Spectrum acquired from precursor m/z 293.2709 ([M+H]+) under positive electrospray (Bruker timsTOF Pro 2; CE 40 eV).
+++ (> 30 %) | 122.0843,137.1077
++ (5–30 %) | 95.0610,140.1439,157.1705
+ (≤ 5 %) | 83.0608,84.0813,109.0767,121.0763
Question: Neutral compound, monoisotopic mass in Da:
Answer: 292.2627
Question: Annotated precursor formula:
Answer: C17H33N4+
Question: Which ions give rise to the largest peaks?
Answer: 157.1705 C9H21N2+, 140.1439 C9H18N+, 137.1077 C8H13N2+, 122.0843 C7H10N2+, 83.0608 C4H7N2+
Question: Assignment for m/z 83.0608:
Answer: C4H7N2+
Question: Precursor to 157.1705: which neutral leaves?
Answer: C8H12N2
Question: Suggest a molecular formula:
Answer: C17H32N4
Question: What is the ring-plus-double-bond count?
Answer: 4
Question: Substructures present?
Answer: secondary amine; piperidine; pyrazole
Question: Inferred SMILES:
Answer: CC1(C)CC(NCc2c[nH]nc2C(C)(C)C)CC(C)(C)N1
